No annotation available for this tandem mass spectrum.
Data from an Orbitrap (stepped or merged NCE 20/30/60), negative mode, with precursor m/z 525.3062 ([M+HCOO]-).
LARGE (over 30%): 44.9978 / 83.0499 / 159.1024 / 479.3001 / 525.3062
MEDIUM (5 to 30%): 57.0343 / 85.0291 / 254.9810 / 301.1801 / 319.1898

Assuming [M+HCOO]-, what neutral mass results? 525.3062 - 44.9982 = 480.3080 Da.
41 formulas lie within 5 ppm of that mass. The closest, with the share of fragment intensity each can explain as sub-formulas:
C24H36N10O +1.3 ppm, 96%
C27H44O7 -1.5 ppm, 96%
C28H48O2S2 -3.3 ppm, 96%
C28H40N4O3 -4.3 ppm, 96%
Equal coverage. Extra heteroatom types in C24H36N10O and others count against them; C27H44O7 stands (-1.5 ppm, RDBE 6).
Working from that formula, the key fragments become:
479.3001 C27H43O7-, loss of formic acid from the adduct (CH2O2)
319.1898 C19H27O4-, loss of C9H18O5
159.1024 C8H15O3-, loss of C20H30O6
85.0291 C4H5O2-, loss of C24H40O7
83.0499 C5H7O-, loss of C23H38O8
Fragment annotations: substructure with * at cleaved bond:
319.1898 *C1CCC2(O)C3=CC(=O)C4CC(O)C(O)CC4(C)C3CCC12C
159.1024 *C(C)(O)C(O)CCC(C)(C)O
Natural-product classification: Terpenoids / Steroids / Ecdysteroids
Biological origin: Rhaponticum carthamoides, Ajuga reptans, among others
Record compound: 20-HYDROXYECDYSONE [C27H44O7] CC(C)(O)CCC(O)C(C)(O)C1CCC2(O)C3=CC(=O)C4CC(O)C(O)CC4(C)C3CCC12C
